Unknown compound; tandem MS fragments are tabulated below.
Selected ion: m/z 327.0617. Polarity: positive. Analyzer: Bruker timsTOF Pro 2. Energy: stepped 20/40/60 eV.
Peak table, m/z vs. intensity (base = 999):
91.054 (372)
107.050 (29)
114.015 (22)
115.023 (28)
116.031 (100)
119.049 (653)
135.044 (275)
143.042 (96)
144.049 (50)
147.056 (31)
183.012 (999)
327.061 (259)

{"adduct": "[M+H]+", "neutral_mass": "326.0537", "precursor_ion": "C14H13F2N2O3S+", "formula": "C14H12F2N2O3S", "rdbe": "9", "groups": "aniline nitrogen, sulfonamide, benzene ring, pyridine, aryl fluoride", "smiles": "CN(c1ncc(F)cc1F)S(=O)(=O)c1ccc2c(c1)CCO2"}
